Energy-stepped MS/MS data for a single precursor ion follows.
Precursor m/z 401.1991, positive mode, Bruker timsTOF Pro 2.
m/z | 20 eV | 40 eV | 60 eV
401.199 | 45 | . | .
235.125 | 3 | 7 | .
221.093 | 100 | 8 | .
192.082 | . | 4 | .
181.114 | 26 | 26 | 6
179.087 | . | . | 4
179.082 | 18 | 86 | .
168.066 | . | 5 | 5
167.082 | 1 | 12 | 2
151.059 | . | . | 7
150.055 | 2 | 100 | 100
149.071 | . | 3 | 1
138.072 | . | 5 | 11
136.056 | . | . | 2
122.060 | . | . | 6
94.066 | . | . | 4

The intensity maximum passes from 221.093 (C11H13N2O3+) at low energy to 150.055 (C8H8NO2+) at high energy.
Adduct	[M+H]+
Formula	C21H25FN4O3
Smiles	O=C(NCCC(=O)N1CCN(c2ccc(F)cc2)CC1)c1coc(CC2CC2)n1
